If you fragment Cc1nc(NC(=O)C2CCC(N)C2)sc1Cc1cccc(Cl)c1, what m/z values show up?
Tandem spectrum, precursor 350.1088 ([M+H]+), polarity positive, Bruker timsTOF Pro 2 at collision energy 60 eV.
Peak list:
89.039 = 7 <C7H5+>, 99.000 = 2, 112.076 = 7 <C6H10NO+>, 114.025 = 4 <C4H6N2S+>, 125.016 = 100 <C5H5N2S+>, 127.033 = 3 <C5H7N2S+>, 127.055 = 4, 128.041 = 3 <C5H8N2S+>, 128.063 = 6, 144.081 = 3,
147.027 = 2, 160.035 = 2, 162.024 = 3, 239.041 = 37 <C11H12ClN2S+>
Collision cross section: 187.5
